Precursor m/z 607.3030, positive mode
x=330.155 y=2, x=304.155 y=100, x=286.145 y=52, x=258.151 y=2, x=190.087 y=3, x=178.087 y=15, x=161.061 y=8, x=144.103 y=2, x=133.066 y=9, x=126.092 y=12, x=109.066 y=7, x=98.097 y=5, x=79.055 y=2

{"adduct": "[2M+H]+", "formula": "C17H21NO4", "smiles": "O=C(O)C(CNC(=O)C1COc2ccccc2C1)CC1CC1", "name": "2-(cyclopropylmethyl)-3-[(3,4-dihydro-2H-1-benzopyran-3-yl)formamido]propanoic acid", "instrument": "Bruker timsTOF Pro 2", "collision_energy": "20/40/60 eV combined", "ccs": "240.7"}
